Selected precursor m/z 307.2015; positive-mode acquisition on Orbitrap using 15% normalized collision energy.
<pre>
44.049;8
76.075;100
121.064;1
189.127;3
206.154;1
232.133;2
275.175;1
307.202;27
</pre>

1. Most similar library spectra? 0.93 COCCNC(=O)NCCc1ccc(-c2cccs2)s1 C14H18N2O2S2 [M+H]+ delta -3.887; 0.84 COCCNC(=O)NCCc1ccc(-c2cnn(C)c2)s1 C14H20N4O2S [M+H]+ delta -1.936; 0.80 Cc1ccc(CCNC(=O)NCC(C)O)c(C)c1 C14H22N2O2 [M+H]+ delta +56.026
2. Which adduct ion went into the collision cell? [M+H]+
3. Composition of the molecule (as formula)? C17H26N2O3
4. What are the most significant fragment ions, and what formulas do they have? 189.127 C13H17O+; 76.075 C3H10NO+; 44.049 C2H6N+
5. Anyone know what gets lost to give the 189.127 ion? C4H10N2O2
6. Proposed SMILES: COCCNC(=O)NCC1(c2ccc(OC)cc2)CCCC1
